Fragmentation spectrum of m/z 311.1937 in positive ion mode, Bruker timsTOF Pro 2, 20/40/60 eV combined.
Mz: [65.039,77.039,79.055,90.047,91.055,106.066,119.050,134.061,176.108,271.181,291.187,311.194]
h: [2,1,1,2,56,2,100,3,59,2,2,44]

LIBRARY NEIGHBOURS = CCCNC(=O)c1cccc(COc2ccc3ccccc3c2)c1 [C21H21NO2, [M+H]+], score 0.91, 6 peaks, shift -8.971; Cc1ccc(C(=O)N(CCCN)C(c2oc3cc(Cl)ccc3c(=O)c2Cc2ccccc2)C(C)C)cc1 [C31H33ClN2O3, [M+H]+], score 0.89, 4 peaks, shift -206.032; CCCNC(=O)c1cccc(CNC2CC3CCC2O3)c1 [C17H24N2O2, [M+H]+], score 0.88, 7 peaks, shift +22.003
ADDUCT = [M+H]+
NEUTRAL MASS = 310.1857
FORMULA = C17H24F2N2O
SMILES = CCCNC(=O)c1cccc(CNC2CC(CF)(CF)C2)c1
